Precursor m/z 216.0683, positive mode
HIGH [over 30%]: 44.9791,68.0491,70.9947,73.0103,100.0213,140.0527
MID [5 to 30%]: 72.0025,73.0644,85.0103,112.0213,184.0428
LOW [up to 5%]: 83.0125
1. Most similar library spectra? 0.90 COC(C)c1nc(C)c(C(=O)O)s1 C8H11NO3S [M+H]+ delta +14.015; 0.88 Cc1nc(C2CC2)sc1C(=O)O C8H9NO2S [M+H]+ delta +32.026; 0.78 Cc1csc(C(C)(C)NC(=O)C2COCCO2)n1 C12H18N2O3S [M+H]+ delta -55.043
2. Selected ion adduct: [M+H]+
3. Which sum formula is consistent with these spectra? C9H13NO3S
4. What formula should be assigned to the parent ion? C9H14NO3S+
5. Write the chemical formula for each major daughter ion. 184.0428 C8H10NO2S+, 140.0527 C7H10NS+, 100.0213 C4H6NS+, 73.0644 C4H9O+
6. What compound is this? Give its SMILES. COC(C)(C)c1nc(C)c(C(=O)O)s1
7. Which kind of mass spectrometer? Orbitrap ID-X
8. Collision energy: NCE 60%
